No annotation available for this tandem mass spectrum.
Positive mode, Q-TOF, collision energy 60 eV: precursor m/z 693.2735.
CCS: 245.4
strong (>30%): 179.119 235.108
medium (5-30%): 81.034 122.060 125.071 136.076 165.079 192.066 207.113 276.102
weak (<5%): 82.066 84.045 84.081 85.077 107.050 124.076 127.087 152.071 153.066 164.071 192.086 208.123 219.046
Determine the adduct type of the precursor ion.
[2M+H]+
exact_mass_neutral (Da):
346.1329
Deduce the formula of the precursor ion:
C36H39F2N4O8+
Interpreted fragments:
192.066 C10H10NO3+, 136.076 C8H10NO+, 122.060 C7H8NO+
The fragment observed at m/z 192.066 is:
C10H10NO3+
Write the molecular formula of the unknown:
C18H19FN2O4
Sum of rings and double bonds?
10
List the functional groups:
amide, lactam, benzene ring, furan, aryl fluoride
Enter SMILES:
c1cc(OCc2ccc(C(=O)N3CCCNC(=O)C3C)o2)ccc1F
Compound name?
4-{5-[(4-fluorophenoxy)methyl]furan-2-carbonyl}-3-methyl-1,4-diazepan-2-one
